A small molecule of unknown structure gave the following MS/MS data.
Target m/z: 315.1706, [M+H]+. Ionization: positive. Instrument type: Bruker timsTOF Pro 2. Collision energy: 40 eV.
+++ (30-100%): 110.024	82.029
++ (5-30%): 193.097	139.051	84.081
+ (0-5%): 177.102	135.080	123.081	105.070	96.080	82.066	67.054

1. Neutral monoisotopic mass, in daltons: 314.1630
2. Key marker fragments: 84.081 = tetrahydropyridinium (piperidine type)
3. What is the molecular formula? C18H22N2O3
4. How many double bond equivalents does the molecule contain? 9
5. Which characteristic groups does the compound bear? amide; benzene ring; piperidine
6. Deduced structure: Cc1cc(C(=O)N2CCC(Oc3c(C)cccc3C)CC2)on1
